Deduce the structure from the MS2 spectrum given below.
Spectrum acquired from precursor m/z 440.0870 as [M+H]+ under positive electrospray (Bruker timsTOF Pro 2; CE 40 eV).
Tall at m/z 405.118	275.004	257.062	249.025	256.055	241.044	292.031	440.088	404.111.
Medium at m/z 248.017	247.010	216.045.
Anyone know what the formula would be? C19H22ClN3O3S2. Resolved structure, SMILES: Cc1nn(-c2ccccc2Cl)c2sc(C(=O)NC(C)(C)CCS(C)(=O)=O)cc12. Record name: 1-(2-chlorophenyl)-N-(4-methanesulfonyl-2-methylbutan-2-yl)-3-methyl-1H-thieno[2,3-c]pyrazole-5-carboxamide.
